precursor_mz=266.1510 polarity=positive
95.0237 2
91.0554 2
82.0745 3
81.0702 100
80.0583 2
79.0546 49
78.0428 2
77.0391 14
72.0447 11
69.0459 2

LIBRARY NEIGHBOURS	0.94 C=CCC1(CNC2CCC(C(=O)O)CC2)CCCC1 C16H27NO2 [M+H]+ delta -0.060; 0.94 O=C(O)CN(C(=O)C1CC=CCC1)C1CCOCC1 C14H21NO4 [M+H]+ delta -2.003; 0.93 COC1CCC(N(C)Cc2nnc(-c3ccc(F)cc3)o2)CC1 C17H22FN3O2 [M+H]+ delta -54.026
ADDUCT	[M+H]+
FORMULA	C13H19N3O3
FRAGMENTS	81.0702 C6H9+; 79.0546 C6H7+; 77.0391 C6H5+; 72.0447 C3H6NO+
GROUPS	carboxylic acid, amide, imidazole
SMILES	O=C(CCn1ccnc1)NC1CCC(C(=O)O)CC1
NAME	4-[3-(1H-imidazol-1-yl)propanamido]cyclohexane-1-carboxylic acid
INSTRUMENT	Bruker timsTOF Pro 2
COLLISION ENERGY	60 eV
CCS	171.0
